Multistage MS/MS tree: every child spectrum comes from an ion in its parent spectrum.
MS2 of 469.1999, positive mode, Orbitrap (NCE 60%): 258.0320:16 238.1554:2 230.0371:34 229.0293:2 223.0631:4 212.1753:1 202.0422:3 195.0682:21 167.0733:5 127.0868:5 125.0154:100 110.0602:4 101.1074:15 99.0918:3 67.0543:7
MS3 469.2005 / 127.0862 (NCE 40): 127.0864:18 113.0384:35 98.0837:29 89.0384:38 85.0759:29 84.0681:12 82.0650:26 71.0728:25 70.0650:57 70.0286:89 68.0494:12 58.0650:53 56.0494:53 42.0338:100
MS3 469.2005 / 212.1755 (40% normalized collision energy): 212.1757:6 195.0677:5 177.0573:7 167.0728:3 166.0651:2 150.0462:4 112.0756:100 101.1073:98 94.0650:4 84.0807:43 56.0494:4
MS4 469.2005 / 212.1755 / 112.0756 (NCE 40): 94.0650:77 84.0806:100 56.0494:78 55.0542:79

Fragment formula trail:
C25H30ClN4O3+, minus C19H19ClN2O2 gives C6H11N2O+
C25H30ClN4O3+, minus C14H8ClNO2 gives C11H22N3O+, minus C5H12N2 gives C6H10NO+
Adduct: [M+H]+
Formula: C25H29ClN4O3
Name: 1-(1-{4-[(4-CHLOROPHENYL)METHYL]-4H-FURO[3,2-B]PYRROLE-5-CARBONYL}PIPERIDINE-4-CARBONYL)-4-METHYLPIPERAZINE
Smiles: C1CN(C(=O)c2cc3occc3n2Cc2ccc(Cl)cc2)CCC1C(=O)N1CCN(C)CC1
